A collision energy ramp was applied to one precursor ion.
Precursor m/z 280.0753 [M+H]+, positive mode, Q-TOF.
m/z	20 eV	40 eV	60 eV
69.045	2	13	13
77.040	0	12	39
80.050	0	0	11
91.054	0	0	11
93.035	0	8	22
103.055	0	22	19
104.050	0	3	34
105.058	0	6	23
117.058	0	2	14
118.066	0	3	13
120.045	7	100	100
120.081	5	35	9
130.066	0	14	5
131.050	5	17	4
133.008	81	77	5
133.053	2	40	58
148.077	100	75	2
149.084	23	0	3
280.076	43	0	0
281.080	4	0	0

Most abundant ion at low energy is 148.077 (C9H10NO+); at high energy it is 120.045 (C7H6NO+).
1. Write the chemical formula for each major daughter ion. 148.077 C9H10NO+; 133.053 C8H7NO+; 133.008 C3H5N2O2S+; 131.050 C9H7O+; 130.066 C9H8N+; 120.081 C8H10N+; 120.045 C7H6NO+; 118.066 C8H8N+
2. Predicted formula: C12H13N3O3S
3. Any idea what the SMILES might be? CC1CN(S(=O)(=O)c2cn[nH]c2)c2ccccc2O1
